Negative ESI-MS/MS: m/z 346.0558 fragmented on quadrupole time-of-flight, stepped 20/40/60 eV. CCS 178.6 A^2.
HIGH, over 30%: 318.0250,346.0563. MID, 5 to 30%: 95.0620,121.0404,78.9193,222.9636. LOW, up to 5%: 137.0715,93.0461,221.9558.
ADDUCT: [M-H]-
NEUTRAL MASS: 347.0633
PRECURSOR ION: C16H17BrN3O-
DIAGNOSTIC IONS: 78.9193 = bromide
FORMULA: C16H18BrN3O
SMILES: Cc1cc(CC(=O)NC2(c3ccc(Br)cc3)CCC2)n[nH]1
